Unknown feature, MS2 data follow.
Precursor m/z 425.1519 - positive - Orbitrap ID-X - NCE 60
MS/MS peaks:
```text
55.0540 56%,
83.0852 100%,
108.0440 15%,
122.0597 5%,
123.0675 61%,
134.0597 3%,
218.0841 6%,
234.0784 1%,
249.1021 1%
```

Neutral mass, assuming [M+H]+: 425.1519 - 1.0073 = 424.1446 Da.
109 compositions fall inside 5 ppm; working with C23H24N2O4S (-2.5 ppm; RDBE 13).
Fragments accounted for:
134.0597 C8H8NO+, loss of C15H17NO3S
123.0675 C7H9NO+, loss of C16H16NO3S
122.0597 C7H8NO+, loss of C16H17NO3S
83.0852 C6H11+, loss of C17H14N2O4S
55.0540 C4H7+, loss of C19H18N2O4S
Fragment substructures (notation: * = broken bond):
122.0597 *N(*)c1ccc(OC)cc1
83.0852 *C1CCCCC1
The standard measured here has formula C23H24N2O4S and structure COc1ccc(N(C(=O)C2CCCCC2)S(=O)(=O)c2cccc3cccnc23)cc1.
